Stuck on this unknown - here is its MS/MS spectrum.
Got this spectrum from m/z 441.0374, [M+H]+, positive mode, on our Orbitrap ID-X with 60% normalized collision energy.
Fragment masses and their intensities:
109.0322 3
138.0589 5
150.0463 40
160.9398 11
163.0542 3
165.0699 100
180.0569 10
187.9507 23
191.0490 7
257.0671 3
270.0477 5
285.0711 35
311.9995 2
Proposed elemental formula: C17H15BrF2N4O3
Annotated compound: Binimetinib
Putative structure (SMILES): Cn1cnc2c(F)c(Nc3ccc(Br)cc3F)c(C(=O)NOCCO)cc21
